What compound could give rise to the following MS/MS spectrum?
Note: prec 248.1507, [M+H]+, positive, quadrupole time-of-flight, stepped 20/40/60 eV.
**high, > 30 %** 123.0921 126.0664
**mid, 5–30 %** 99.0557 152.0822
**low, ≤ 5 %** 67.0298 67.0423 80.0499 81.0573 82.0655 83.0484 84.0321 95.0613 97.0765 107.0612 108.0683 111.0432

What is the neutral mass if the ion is [M+H]+? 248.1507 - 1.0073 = 247.1434 Da.
7 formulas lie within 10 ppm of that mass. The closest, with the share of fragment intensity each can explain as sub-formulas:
C12H17N5O +0.5 ppm, 100%
C12H25NS2 +2.4 ppm, 3%
C9H18FN5O2 -4.2 ppm, 95%
C10H22N3O2P -6.2 ppm, 96%
C11H22ClN3O -6.9 ppm, 11%
The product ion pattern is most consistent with C12H17N5O (mass error +0.5 ppm, RDBE 7).
With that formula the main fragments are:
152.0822 C7H10N3O+, loss of C5H8N2
126.0664 C5H8N3O+, loss of C7H10N2
123.0921 C7H11N2+, loss of C5H7N3O
67.0298 C3H3N2+, loss of C9H15N3O
Interpreted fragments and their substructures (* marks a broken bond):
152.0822 *C(C)Nc1cc(OC)ncn1
126.0664 *Nc1cc(OC)ncn1
123.0921 *C(C)c1cn(C)nc1C
Best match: n1cnc(OC)cc1NC(C)c1cn(C)nc1C [C12H17N5O]
